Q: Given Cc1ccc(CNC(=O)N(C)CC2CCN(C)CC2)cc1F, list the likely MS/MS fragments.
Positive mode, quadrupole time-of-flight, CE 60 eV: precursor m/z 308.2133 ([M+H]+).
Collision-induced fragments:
peak_list <- data.frame(x = c(112.1127, 123.0611, 82.0652, 83.0730, 103.0550, 84.0811, 77.0388, 110.0970),
  RelativeIntensity = c(100, 19, 9, 8, 6, 6, 6, 4),
  ann = c("C7H14N+", "C8H8F+", "C5H8N+", "C5H9N+", NA, "C5H10N+", "C6H5+", "C7H12N+"))
